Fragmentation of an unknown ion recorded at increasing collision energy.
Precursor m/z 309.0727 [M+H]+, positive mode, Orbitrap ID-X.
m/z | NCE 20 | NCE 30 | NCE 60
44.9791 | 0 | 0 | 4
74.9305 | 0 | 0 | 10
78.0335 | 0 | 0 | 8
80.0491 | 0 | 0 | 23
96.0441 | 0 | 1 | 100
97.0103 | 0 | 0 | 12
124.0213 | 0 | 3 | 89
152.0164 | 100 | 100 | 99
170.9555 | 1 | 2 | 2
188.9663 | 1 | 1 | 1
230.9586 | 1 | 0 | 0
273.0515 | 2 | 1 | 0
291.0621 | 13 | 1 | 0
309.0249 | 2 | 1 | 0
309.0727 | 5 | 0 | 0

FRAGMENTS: 291.0621 C14H15N2OS2+; 152.0164 C7H6NOS+; 124.0213 C6H6NS+; 97.0103 C5H5S+; 80.0491 C5H6N+
FORMULA: C14H16N2O2S2
SMILES: CSc1ncccc1C(=O)NCC(C)(O)c1cccs1
